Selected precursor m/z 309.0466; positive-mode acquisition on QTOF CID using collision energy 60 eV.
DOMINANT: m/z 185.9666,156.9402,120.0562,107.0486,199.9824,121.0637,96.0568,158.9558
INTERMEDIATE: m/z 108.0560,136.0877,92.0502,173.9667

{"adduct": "[M+H]+", "formula": "C11H13BrN6", "groups": "piperidine; pyrimidine; aryl bromide", "smiles": "Brc1cnc(N2CCCC(c3nnc[nH]3)C2)nc1"}
